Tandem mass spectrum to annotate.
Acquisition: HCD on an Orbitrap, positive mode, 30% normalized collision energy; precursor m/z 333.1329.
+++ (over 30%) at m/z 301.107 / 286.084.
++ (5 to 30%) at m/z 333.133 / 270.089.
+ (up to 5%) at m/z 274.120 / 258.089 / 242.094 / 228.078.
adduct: [M+H]+
neutral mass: 332.1260
neutral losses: CH4O (methanol) to 301.107
formula: C18H20O6
smiles: COC(=O)c1ccc(OC)c(-c2c(OC)cc(OC)cc2OC)c1
